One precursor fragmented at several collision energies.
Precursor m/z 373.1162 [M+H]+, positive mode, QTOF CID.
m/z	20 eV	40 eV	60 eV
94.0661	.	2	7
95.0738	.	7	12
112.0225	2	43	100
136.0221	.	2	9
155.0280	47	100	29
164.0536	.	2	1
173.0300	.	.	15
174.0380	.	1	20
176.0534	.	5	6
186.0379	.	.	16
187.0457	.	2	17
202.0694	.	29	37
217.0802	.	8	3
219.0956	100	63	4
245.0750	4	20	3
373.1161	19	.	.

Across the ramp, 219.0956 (C12H15N2S+) is the base peak at the low end and 112.0225 (C5H6NS+) at the high end.
fragments: 245.0750 C13H13N2OS+, 219.0956 C12H15N2S+, 202.0694 C12H12NS+, 187.0457 C11H9NS+, 186.0379 C11H8NS+, 174.0380 C10H8NS+, 173.0300 C10H7NS+, 155.0280 C6H7N2OS+
formula: C18H20N4OS2
smiles: C(=O)(NCCc1nccs1)N1CCC(c2nc3ccccc3s2)CC1
